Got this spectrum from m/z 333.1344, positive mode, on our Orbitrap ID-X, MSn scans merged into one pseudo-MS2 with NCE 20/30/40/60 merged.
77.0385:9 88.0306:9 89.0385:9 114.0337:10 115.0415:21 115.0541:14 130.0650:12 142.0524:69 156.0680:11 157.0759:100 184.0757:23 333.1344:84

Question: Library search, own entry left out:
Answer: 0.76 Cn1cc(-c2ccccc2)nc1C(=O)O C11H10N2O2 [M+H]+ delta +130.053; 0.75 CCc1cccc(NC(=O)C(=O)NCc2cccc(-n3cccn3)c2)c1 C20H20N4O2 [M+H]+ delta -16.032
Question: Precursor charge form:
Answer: [M+H]+
Question: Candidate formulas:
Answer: C19H16N4O2 (-0.6 ppm), C13H23F3O4S (+0.6 ppm), C15H25Cl2F3 (-4.3 ppm); 35 CHNOPSFCl formulas within 5 ppm
Question: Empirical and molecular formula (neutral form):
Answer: C19H16N4O2
Question: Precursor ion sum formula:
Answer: C19H17N4O2+
Question: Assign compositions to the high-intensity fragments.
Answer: 157.0759 C10H9N2+; 156.0680 C10H8N2+; 142.0524 C9H6N2+; 130.0650 C9H8N+; 115.0541 C9H7+; 115.0415 C8H5N+; 114.0337 C8H4N+; 88.0306 C7H4+
Question: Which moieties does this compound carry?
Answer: amide; nitrile; benzene ring; indole
Question: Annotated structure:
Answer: c1cccc(OCC(=O)NN=Cc2cn(C)c3ccccc23)c1C#N
